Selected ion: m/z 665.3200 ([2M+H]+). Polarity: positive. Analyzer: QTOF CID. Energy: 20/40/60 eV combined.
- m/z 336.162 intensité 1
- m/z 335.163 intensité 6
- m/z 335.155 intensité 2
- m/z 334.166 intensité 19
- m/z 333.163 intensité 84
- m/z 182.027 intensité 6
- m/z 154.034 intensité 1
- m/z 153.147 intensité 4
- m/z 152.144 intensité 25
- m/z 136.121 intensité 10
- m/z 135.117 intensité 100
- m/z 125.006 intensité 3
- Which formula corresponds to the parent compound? C18H24N2O2S
- Elucidated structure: Cc1ccc(C(=O)NCC(=O)NC23CC4CC(CC(C4)C2)C3)s1
